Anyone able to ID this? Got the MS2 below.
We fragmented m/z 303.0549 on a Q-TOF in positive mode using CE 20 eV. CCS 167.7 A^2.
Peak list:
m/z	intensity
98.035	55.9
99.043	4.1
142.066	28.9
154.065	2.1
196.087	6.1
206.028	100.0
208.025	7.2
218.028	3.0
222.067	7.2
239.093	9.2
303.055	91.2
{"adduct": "[M+H]+", "precursor_ion": "C13H11N4O3S+", "neutral_losses": "O2S (sulfur dioxide) to 239.093", "formula": "C13H10N4O3S", "rdbe": "11", "smiles": "O=c1nc(CN2c3cccc4cccc(c34)S2(=O)=O)[nH][nH]1"}
